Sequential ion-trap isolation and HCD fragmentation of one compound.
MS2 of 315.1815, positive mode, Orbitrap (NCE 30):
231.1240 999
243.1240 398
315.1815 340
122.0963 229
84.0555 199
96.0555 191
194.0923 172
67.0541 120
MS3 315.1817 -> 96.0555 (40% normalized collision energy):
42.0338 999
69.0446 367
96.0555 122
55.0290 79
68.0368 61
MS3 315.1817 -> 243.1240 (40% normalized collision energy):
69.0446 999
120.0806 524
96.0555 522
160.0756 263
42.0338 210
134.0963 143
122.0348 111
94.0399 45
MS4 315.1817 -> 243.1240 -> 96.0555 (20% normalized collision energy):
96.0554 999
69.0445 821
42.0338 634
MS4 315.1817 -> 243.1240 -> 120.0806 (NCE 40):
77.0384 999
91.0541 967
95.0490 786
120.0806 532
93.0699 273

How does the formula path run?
C17H23N4O2+ -(C13H17NO2)-> C4H6N3+
C17H23N4O2+ -(C4H8O)-> C13H15N4O+ -(C9H9NO)-> C4H6N3+
C17H23N4O2+ -(C4H8O)-> C13H15N4O+ -(C5H5N3O)-> C8H10N+
Question: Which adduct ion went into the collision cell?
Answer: [M+H]+
Question: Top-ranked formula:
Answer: C17H22N4O2
Question: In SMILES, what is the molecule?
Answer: Cc1ccc(NC(=O)Nc2cnn(C3CCOCC3)c2)cc1C
